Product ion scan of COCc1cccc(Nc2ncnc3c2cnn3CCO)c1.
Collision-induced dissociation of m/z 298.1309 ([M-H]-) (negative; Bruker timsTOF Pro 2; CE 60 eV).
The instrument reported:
30-100% | 130.0534 154.0539 185.0716 221.0700 235.0856
5-30% | 90.0096 194.0590 207.0684 [C12H7N4-] 234.0784 [C13H8N5-] 249.1021 [C14H11N5-] 252.0896 [C13H10N5O-]
CCS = 175.4
